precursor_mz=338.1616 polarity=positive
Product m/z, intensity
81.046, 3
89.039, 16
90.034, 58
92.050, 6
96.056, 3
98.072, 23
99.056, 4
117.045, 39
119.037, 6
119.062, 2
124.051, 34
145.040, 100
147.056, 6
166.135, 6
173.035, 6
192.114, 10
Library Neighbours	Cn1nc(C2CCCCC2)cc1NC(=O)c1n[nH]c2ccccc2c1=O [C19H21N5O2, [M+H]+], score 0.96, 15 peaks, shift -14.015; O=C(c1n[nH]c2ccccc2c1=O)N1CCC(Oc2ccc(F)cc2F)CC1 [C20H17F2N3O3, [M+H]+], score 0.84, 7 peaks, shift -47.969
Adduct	[M+H]+
Formula	C18H19N5O2
Fragments	145.040 C8H5N2O+; 124.051 C5H6N3O+; 117.045 C7H5N2+; 98.072 C4H8N3+; 90.034 C6H4N+
Smiles	c1(NC(=O)c2n[nH]c3ccccc3c2=O)cc(C2CCCC2)nn1C
Instrument	Bruker timsTOF Pro 2
Collision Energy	60 eV
Ccs	185.8
